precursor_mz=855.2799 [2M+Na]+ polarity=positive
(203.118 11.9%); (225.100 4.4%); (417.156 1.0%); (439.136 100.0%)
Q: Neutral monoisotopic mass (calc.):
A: 416.1460
Q: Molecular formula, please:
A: C21H19F3N4O2
Q: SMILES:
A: c1cc(-c2noc(CN3CCC(C(N)=O)(c4ccccc4)C3)n2)cc(C(F)(F)F)c1
Q: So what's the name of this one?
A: 3-phenyl-1-({3-[3-(trifluoromethyl)phenyl]-1,2,4-oxadiazol-5-yl}methyl)pyrrolidine-3-carboxamide
Q: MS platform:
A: Bruker timsTOF Pro 2
Q: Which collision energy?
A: stepped 20/40/60 eV
Q: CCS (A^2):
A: 271.4
